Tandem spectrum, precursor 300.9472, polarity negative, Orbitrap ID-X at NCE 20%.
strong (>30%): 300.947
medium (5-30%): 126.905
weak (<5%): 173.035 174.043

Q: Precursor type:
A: [M-H]-
Q: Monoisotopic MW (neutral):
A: 301.9552
Q: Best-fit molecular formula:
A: C9H7IN2O2
Q: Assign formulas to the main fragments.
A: 126.905 I-
Q: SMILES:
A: COC(=O)c1ccc2c(I)[nH]nc2c1
